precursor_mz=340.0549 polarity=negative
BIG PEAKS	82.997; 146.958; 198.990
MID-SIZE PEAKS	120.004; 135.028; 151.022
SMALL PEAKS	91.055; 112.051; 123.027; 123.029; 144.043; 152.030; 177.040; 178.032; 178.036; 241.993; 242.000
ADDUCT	[M-H]-
FORMULA	C12H15N5O3S2
SMILES	CC1CC(NC(=O)Nc2cn(C)nn2)c2ccsc2S1(=O)=O
INSTRUMENT	Bruker timsTOF Pro 2
COLLISION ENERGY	40 eV
CCS	177.8
